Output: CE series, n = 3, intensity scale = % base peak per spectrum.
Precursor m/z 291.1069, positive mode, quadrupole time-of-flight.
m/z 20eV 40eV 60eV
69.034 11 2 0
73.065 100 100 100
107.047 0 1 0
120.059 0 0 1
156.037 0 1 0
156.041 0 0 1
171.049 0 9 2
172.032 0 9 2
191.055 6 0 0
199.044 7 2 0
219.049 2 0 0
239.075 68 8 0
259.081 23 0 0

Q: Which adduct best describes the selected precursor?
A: [M+H]+
Q: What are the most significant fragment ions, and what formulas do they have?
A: 259.081 C10H10F3N4O+; 73.065 C4H9O+
Q: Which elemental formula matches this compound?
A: C11H13F3N4O2
Q: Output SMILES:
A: COC(C)(C)c1nc(-c2cn(C)nc2C(F)(F)F)no1
